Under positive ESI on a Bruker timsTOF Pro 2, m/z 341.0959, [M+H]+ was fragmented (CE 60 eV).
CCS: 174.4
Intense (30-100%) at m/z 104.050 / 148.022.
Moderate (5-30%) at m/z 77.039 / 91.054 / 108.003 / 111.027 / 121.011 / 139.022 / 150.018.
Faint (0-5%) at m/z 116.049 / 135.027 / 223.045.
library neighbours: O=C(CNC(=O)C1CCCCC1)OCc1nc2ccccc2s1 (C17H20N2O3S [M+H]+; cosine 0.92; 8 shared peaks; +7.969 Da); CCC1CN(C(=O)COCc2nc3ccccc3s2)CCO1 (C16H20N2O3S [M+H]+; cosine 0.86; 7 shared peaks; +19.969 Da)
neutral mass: 340.0882
candidate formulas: C18H16N2O3S (+1.4 ppm), C20H14F2O3 (-7.3 ppm), C9H15F2N6O4P (+7.6 ppm), C13H20ClF2N2O2P (-9.6 ppm), C15H12N6O4 (-9.9 ppm); 96 CHNOPSFCl formulas within 10 ppm
formula: C18H16N2O3S
smiles: O=C(Cc1ccccc1)NCC(=O)OCc1nc2ccccc2s1
